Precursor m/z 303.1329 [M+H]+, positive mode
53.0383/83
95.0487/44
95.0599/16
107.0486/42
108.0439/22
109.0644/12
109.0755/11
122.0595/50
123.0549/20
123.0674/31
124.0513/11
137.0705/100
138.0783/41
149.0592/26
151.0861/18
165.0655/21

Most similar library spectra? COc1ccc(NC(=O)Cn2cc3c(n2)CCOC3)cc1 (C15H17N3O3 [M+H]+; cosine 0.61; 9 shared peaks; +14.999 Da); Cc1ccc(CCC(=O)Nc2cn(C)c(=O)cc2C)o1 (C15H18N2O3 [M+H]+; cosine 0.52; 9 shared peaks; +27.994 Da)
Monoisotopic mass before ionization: 302.1267
What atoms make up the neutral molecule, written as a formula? C16H18N2O4
Unsaturation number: 9
Structural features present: amide, methoxy, benzene ring, furan
Report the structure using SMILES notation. COc1ccc(OCC(=O)NN=C(C)c2ccc(C)o2)cc1
What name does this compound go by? 2-(4-methoxyphenoxy)-N'-[1-(5-methyl-2-furyl)ethylidene]acetohydrazide
MS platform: Orbitrap ID-X
Which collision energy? 60% (normalized)
